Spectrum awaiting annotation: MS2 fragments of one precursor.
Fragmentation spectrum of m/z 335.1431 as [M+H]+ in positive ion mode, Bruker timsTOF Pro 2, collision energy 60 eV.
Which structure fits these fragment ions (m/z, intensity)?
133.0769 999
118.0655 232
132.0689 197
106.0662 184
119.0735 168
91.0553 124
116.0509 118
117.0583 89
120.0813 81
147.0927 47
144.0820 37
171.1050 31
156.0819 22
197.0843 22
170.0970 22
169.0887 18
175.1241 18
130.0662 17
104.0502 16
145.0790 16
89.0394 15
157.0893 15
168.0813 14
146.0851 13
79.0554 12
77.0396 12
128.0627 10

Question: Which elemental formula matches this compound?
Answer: C17H22N2O3S
Question: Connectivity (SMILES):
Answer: CCCN1Cc2cccc(NS(=O)(=O)c3cc(C)oc3C)c2C1
